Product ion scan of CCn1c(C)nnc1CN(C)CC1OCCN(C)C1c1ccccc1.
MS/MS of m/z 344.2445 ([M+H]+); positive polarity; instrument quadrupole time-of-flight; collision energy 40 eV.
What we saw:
* 70.067,3
* 91.056,7
* 114.092,10
* 115.054,11
* 117.071,100
* 118.066,12
* 124.087,95
* 134.097,29
* 145.091,3
* 146.097,32
* 160.113,5
* 162.126,3
* 167.131,16
* 176.109,5
* 188.108,53
* 233.166,8
CCS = 183.6
